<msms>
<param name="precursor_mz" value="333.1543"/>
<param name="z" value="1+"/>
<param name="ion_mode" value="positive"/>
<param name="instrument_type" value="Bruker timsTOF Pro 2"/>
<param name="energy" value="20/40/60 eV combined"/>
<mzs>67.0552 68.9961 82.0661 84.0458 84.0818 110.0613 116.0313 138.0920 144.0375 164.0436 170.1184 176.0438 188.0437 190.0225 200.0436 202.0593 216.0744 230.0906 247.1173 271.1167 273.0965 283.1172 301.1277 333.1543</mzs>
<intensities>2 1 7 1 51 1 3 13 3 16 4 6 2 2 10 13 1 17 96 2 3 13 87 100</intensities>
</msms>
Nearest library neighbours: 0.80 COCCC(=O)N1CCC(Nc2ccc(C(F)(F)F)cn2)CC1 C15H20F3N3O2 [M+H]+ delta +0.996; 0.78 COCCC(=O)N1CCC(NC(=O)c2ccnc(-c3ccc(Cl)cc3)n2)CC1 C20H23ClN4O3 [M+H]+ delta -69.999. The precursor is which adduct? [M+H]+. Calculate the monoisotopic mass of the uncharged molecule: 332.1460. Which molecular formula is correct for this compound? C14H19F3N4O2. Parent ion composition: C14H20F3N4O2+. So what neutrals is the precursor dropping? CH4O (methanol) to 301.1277. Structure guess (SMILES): COCCC(=O)N1CCC(Nc2ccc(C(F)(F)F)nn2)CC1.
